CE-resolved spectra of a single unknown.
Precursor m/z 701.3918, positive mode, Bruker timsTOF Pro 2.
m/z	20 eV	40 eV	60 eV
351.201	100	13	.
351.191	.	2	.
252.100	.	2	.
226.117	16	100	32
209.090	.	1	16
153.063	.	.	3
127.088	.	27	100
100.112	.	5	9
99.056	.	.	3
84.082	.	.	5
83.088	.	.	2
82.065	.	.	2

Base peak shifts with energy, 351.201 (C15H26F3N4O2+) first, then 127.088 (C6H11N2O+) at the top of the ramp.
The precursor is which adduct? [2M+H]+
Major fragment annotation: 351.201 C15H26F3N4O2+; 226.117 C8H15F3N3O+; 127.088 C6H11N2O+
Give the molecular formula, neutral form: C15H25F3N4O2
Predicted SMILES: O=C(NC1CCCCC1)NC1CCN(C(=O)NCC(F)(F)F)CC1
